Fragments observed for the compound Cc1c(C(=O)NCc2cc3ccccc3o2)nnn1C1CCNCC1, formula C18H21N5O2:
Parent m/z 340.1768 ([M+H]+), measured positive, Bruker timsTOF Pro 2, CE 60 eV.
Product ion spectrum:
77.0390:17 C6H5+
80.0498:4
82.0658:12 C5H8N+
84.0814:30 C5H10N+
91.0552:2 C7H7+
93.0576:3
97.0764:2
102.0467:2 C8H6+
103.0548:15 C8H7+
105.0337:3
108.0811:6
115.0547:4 C9H7+
127.0548:2
128.0617:4
131.0495:100 C9H7O+
136.0760:6
141.0703:2
184.0752:3
Collision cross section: 198.9
